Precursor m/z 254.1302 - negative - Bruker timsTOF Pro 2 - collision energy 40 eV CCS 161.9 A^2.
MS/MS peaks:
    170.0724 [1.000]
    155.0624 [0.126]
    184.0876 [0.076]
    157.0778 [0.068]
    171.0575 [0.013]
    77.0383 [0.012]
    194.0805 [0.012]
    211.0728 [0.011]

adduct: [M-H]-
fragments: 184.0876 C11H10N3-, 170.0724 C10H8N3-, 157.0778 C10H9N2-, 155.0624 C10H7N2-
formula: C15H17N3O
rdbe: 9
groups: alcohol; aniline nitrogen; benzene ring; pyrimidine
name: 1-{[(2-phenylpyrimidin-4-yl)amino]methyl}cyclobutan-1-ol
smiles: OC1(CNc2ccnc(-c3ccccc3)n2)CCC1
